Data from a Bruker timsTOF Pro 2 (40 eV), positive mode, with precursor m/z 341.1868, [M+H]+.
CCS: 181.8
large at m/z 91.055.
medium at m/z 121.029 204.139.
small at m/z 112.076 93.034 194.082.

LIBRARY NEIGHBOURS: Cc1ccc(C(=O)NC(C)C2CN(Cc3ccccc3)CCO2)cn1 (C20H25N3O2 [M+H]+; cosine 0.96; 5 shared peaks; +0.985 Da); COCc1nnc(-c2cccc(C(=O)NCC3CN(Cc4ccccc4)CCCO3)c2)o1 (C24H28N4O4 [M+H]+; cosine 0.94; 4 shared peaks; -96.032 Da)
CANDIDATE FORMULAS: C15H27F3N2OS (-0.3 ppm), C11H26FN6O3P (+2.1 ppm), C20H24N2O3 (+2.4 ppm), C15H25ClN6O (+5.0 ppm); 41 CHNOPSFCl formulas within 10 ppm
FORMULA: C20H24N2O3
FRAGMENTS: 204.139 C13H18NO+; 121.029 C7H5O2+; 91.055 C7H7+
SMILES: O=C(NCC1CN(Cc2ccccc2)CCCO1)c1cccc(O)c1
